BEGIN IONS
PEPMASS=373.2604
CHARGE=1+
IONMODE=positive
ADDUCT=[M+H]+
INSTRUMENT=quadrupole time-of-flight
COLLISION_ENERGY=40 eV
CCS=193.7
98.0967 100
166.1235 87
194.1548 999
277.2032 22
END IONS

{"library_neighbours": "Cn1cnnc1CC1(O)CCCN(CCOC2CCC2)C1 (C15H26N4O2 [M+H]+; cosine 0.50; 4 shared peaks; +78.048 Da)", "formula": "C21H32N4O2", "fragments": "194.1548 C12H20NO+, 166.1235 C10H16NO+, 98.0967 C6H12N+", "smiles": "O=C(CC1CCC1)Nc1cnn(CC2CCCCN2C(=O)CC2CCC2)c1"}
